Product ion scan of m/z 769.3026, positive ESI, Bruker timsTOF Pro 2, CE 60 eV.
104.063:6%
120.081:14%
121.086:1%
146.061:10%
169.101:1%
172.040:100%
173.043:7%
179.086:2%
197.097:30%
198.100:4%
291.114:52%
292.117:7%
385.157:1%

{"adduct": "[2M+H]+", "formula": "C24H20N2O3", "groups": "amide, benzene ring, pyridine", "smiles": "O=C(NCc1ccc(COc2ccccc2)cc1)c1c[nH]c(=O)c2ccccc12"}
